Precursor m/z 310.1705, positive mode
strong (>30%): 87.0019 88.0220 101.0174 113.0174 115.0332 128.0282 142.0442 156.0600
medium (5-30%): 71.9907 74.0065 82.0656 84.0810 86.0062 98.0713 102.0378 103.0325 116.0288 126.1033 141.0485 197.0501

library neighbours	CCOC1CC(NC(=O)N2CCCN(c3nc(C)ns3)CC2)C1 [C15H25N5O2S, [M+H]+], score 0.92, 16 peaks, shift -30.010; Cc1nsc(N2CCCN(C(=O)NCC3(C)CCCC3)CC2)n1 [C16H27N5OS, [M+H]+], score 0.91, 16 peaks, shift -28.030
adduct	[M+H]+
formula	C14H23N5OS
groups	urea
smiles	C1(CNC(=O)N2CCCN(c3nc(C)ns3)CC2)CCC1
instrument	Bruker timsTOF Pro 2
collision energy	60 eV
ccs	166.9
